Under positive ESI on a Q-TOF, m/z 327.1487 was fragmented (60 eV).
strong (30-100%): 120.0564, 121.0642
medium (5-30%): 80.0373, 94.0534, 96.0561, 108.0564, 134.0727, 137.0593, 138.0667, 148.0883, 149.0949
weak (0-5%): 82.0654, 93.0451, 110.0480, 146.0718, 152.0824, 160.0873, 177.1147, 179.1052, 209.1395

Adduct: [M+H]+
Neutral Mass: 326.1413
Precursor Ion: C14H23N4O3S+
Fragments: 160.0873 C9H10N3+, 148.0883 C8H10N3+, 138.0667 C6H8N3O+, 134.0727 C7H8N3+, 120.0564 C6H6N3+, 108.0564 C5H6N3+, 96.0561 C4H6N3+, 80.0373 C4H4N2+
Formula: C14H22N4O3S
Rdbe: 6
Groups: methoxy, aniline nitrogen, sulfonamide, pyrrolidine, pyrimidine
Smiles: COC1CC(CNS(=O)(=O)CC2CC2)N(c2ccncn2)C1
